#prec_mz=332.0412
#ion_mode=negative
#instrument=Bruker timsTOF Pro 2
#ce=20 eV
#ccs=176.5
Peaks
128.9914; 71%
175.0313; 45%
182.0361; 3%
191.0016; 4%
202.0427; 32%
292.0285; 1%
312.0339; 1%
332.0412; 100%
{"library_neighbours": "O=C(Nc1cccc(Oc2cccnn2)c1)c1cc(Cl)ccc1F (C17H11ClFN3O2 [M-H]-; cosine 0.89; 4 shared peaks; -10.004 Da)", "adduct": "[M-H]-", "formula": "C16H10ClF2N3O", "smiles": "O=C(Nc1cnn(-c2ccccc2F)c1)c1cc(Cl)ccc1F", "name": "5-chloro-2-fluoro-N-[1-(2-fluorophenyl)-1H-pyrazol-4-yl]benzamide"}
